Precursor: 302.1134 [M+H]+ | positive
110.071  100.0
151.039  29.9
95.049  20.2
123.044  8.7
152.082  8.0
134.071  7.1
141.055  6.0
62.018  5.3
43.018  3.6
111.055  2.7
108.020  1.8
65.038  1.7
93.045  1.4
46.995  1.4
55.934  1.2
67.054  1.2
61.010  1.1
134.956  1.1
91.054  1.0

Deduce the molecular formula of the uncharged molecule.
C15H15N3O4
Elucidated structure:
COc1ccc(Oc2ncccc2NC(C)=O)c(C(N)=O)c1
Instrument:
Orbitrap ID-X
Which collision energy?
NCE 60
